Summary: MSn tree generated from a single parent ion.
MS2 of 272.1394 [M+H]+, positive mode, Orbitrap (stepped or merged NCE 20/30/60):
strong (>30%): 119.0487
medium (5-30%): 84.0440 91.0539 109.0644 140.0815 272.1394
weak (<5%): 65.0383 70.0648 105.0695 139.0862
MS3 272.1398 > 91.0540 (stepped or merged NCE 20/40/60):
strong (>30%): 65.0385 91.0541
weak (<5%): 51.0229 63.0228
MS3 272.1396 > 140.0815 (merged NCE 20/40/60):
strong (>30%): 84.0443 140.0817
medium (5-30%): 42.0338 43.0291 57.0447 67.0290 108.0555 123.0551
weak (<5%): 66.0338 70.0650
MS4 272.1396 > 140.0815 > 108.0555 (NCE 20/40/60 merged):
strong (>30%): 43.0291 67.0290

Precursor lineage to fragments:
C15H18N3O2+ -(C8H11N3O2)-> C7H7+
C15H18N3O2+ -(C9H8O)-> C6H10N3O+ -(CH4O)-> C5H6N3+
Suggest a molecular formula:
C15H17N3O2
Inferred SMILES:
Cc1ccc(C(=O)N2CCC(c3cc(O)[nH]n3)C2)cc1
